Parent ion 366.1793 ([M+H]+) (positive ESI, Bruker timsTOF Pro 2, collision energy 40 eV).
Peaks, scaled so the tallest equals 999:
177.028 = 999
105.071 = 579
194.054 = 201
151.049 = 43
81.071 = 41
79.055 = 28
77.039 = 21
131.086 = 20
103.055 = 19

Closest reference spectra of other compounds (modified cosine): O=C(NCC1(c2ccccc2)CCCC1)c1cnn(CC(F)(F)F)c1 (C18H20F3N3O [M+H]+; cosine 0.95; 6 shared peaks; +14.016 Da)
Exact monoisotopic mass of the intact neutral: 365.1715
Which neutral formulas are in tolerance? C19H22F3N3O (+1.4 ppm), C17H19N9O (+2.1 ppm), C11H26F3N5O3S (+3.2 ppm), C14H25F2N5O2S (+6.4 ppm); 57 CHNOPSFCl formulas within 10 ppm
State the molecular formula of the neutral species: C19H22F3N3O
Annotation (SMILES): Cc1cccc(C2(CNC(=O)c3cnn(CC(F)(F)F)c3)CCCC2)c1
